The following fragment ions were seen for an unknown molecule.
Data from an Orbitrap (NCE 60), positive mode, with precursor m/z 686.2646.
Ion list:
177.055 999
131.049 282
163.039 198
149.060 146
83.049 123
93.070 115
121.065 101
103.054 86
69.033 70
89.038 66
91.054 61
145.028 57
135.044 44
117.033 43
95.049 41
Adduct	[M+NH4]+
Neutral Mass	668.2316
Precursor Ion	C31H44NO16+
Fragments	177.055 C10H9O3+; 163.039 C9H7O3+; 149.060 C9H9O2+; 131.049 C9H7O+; 83.049 C5H7O+
Diagnostic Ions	163.039 = caffeoyl acylium, 91.054 = benzyl/tropylium
Formula	C31H40O16
Rdbe	12
Class	Prenol lipids / Terpene glycosides
Groups	ester; phenol; alcohol; methoxy; glycoside; benzene ring
Smiles	COc1ccc(C=CC(=O)OC2C(C)OC(OC3C=C(CO)C4C(OC5OC(CO)C(O)C(O)C5O)OC=CC34)C(O)C2O)cc1O
Name	Scropheanoside I
